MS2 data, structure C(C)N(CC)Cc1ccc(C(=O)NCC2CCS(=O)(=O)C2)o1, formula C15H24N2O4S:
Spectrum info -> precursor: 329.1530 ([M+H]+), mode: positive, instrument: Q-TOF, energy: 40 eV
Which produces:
above 30% of base peak: 256.0642; 133.0323; 228.0696; 109.0285 | 5-30%: 81.0335; 97.0286; 136.0763; 121.0651; 79.0177; 124.0399; 162.0925
